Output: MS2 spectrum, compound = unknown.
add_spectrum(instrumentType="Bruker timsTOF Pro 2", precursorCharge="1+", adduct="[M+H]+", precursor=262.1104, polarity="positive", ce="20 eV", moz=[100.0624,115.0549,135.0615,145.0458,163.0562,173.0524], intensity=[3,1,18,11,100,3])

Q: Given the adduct [M+H]+, what is the neutral mass? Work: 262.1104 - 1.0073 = 261.1031 Da.
Formula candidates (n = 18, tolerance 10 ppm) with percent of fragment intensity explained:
C12H12FN5O +2.1 ppm, 100%
C9H13F2N5O2 -2.3 ppm, 99%
C7H12F5N5 +7.0 ppm, 90%
C7H15N7O2S +8.9 ppm, 99%
The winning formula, C12H12FN5O, shows a +2.1 ppm deviation and RDBE 9.
Given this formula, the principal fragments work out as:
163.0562 C10H8FO+, loss of C2H5N5
145.0458 C10H6F+, loss of C2H7N5O
135.0615 C9H8F+, loss of C3H5N5O
Pretty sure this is O=C(NCc1nnn[nH]1)C1CC1c1ccc(F)cc1 - formula checks out as C12H12FN5O.
